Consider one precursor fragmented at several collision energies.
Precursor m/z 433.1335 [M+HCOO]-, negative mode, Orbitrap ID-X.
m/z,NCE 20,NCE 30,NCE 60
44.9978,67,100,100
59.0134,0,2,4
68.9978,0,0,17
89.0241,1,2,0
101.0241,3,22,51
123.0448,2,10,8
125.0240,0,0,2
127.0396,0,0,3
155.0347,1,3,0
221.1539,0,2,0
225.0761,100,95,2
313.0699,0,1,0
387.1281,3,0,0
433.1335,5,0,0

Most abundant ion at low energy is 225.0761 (C11H13O5-); at high energy it is 44.9978 (CHO2-).
Q: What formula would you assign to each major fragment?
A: 225.0761 C11H13O5-, 101.0241 C4H5O3-, 68.9978 C3HO2-, 44.9978 CHO2-
Q: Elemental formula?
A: C17H24O10
Q: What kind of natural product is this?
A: Terpenoids / Monoterpenoids / Iridoids monoterpenoids
Q: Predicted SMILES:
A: COC(=O)C1=COC(OC2OC(CO)C(O)C(O)C2O)C2C(C)C(=O)CC12
Q: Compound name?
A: 7-Ketologanin
